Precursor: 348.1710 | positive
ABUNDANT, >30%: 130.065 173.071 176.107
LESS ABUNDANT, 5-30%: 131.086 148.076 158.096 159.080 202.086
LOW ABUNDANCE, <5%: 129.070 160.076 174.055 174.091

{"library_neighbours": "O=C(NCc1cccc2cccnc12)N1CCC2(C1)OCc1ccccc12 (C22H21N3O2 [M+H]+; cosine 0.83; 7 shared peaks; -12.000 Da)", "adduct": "[M+H]+", "candidate_formulas": "C21H21N3O2 (+1.0 ppm), C11H22FN9OS (-4.3 ppm), C13H25F4N3OS (-5.0 ppm); 26 CHNOPSFCl formulas within 5 ppm", "formula": "C21H21N3O2", "fragments": "176.107 C11H14NO+; 173.071 C10H9N2O+; 158.096 C11H12N+; 148.076 C9H10NO+; 130.065 C9H8N+", "name": "N-[(1H-indol-7-yl)methyl]-3H-spiro[2-benzofuran-1,3'-pyrrolidine]-1'-carboxamide", "smiles": "O=C(NCc1cccc2cc[nH]c12)N1CCC2(C1)OCc1ccccc12", "instrument": "Orbitrap ID-X", "collision_energy": "30% (normalized)"}
